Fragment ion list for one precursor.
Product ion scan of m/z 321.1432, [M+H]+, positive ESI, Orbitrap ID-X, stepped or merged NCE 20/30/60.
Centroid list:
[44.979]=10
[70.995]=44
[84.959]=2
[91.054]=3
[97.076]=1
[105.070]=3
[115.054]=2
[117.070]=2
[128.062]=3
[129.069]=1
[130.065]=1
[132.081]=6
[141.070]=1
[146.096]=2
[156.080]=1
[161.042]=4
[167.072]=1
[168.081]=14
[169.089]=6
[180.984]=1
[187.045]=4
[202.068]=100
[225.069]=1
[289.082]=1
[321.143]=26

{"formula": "C17H21FN2OS", "smiles": "OCC1CC(F)CN1Cc1csc(CCc2ccccc2)n1"}
